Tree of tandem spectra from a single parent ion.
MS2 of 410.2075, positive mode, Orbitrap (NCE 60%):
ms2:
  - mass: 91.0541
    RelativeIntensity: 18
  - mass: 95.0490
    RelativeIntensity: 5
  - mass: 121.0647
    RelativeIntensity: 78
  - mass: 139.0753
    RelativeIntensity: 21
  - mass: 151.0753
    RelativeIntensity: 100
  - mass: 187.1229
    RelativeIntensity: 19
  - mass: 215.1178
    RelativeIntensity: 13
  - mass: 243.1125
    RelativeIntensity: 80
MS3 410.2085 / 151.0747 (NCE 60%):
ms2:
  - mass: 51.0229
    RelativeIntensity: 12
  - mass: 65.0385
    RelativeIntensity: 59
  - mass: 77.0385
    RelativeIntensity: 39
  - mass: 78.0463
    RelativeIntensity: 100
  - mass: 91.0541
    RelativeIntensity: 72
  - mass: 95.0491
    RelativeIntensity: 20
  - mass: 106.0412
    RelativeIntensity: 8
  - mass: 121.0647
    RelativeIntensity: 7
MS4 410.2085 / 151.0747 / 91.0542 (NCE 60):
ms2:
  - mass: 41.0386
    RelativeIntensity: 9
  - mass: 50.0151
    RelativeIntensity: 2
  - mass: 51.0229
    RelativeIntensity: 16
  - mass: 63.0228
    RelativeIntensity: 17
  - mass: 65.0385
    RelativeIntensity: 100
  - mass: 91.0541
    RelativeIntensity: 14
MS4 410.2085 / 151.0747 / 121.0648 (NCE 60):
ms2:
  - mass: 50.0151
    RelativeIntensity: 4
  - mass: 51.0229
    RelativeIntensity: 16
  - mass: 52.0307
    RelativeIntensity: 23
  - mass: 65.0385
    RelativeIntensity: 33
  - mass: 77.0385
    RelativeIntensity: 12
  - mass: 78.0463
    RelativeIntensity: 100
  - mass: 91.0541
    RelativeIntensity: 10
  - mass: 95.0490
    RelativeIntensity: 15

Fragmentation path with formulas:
C23H28N3O4+, minus C14H17N3O2 gives C9H11O2+, minus C2H4O2 gives C7H7+
C23H28N3O4+, minus C14H17N3O2 gives C9H11O2+, minus CH2O gives C8H9O+
{"adduct": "[M+H]+", "formula": "C23H27N3O4", "smiles": "COc1ccc(CNC(=O)c2ccc3c(c2)N(C)C(=O)C2CCCCN32)c(OC)c1", "name": "N-[(2,4-DIMETHOXYPHENYL)METHYL]-5-METHYL-6-OXO-5H,6H,6AH,7H,8H,9H,10H-PYRIDO[1,2-A]QUINOXALINE-3-CARBOXAMIDE"}
